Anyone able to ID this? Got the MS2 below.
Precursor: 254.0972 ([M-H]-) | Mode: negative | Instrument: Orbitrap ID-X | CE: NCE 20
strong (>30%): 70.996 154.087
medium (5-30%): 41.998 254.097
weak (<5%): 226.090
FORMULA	C11H17N3O2S
SMILES	Cc1nnsc1C(=O)NCC1(O)CCCCC1
